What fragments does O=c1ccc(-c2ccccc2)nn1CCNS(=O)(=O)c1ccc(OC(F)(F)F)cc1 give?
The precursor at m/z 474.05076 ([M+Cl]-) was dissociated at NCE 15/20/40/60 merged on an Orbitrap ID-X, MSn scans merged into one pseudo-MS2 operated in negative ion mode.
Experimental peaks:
41.00312 <22>
157.05300 <13>
171.05616 <100>
438.07399 <17>
